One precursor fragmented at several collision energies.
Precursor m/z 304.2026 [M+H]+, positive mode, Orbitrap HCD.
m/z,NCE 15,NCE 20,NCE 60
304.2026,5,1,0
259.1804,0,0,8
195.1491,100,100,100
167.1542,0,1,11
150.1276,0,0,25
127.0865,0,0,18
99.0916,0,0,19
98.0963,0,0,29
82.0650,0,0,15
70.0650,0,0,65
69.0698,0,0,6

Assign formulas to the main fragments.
195.1491 C11H19N2O+; 167.1542 C10H19N2+; 150.1276 C10H16N+; 127.0865 C6H11N2O+; 99.0916 C5H11N2+; 98.0963 C6H12N+; 82.0650 C5H8N+; 70.0650 C4H8N+
Which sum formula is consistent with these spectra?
C17H25N3O2
Suggested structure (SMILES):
Cc1cnccc1OCC1CCN(C2CCCNC2=O)CC1
